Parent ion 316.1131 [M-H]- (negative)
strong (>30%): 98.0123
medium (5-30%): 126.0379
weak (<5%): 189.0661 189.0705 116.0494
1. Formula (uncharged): C16H19N3O2S
2. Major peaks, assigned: 126.0379 C6H8NS-, 98.0123 C3H2N2O2-
3. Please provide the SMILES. CCCc1ncc(C(=O)NC(Cc2ccccc2)C(N)=O)s1
4. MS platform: Bruker timsTOF Pro 2
5. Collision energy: 40 eV
6. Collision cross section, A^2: 180.0
